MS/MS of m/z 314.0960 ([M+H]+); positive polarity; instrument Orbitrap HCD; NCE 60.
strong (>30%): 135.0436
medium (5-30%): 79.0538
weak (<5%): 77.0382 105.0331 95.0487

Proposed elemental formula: C16H15N3O2S. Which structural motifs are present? benzene ring; thiophene; pyrimidine. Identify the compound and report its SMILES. Cc1sc2ncnc(NCc3ccc4c(c3)OCO4)c2c1C.
